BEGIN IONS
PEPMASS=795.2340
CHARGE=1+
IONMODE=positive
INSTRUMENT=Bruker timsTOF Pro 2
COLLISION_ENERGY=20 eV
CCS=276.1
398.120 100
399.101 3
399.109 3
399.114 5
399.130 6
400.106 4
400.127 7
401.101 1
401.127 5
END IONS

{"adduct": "[2M+H]+", "neutral_mass": "397.1130", "formula": "C17H23N3O4S2", "precursor_ion": "C34H47N6O8S4+"}
